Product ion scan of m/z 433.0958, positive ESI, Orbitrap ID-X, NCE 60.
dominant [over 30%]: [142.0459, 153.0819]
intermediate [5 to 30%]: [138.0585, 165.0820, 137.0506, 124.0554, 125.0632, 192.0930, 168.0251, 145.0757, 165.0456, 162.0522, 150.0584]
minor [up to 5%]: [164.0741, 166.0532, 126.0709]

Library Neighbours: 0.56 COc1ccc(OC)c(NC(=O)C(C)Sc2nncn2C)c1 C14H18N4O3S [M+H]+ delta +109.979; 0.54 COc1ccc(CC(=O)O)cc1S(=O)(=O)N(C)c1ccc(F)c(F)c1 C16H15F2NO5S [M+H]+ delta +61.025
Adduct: [M+H]+
Candidate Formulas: C25H12F4N2O (-0.1 ppm), C17H16F4N4O3S (+1.4 ppm), C14H23ClF6N2S2 (-2.3 ppm), C13H15F3N10S2 (+2.4 ppm), C19H23ClFO6P (-4.5 ppm); 156 CHNOPSFCl formulas within 5 ppm
Formula: C17H16F4N4O3S
Fragments: 165.0820 C9H10FN2+, 153.0819 C8H10FN2+, 142.0459 C7H6F2N+, 137.0506 C7H6FN2+, 124.0554 C7H7FN+
Smiles: CN1c2ccc(F)cc2N(CCNC(=O)Nc2ccccc2C(F)(F)F)S1(=O)=O
